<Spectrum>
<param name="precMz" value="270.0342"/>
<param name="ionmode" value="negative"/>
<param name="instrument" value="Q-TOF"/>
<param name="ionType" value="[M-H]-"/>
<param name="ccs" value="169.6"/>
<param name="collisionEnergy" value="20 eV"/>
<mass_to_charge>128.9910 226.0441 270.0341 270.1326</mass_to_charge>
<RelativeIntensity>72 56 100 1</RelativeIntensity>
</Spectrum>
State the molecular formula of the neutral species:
C12H11ClFNO3
Precursor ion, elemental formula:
C12H10ClFNO3-
Note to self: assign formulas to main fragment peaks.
226.0441 C11H10ClFNO-, 128.9910 C6H3ClF-
Ring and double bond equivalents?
7
Detected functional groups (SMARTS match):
carboxylic acid; amide; benzene ring; pyrrolidine; aryl fluoride; aryl chloride
Proposed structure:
O=C(O)C1CCN(C(=O)c2cccc(F)c2Cl)C1
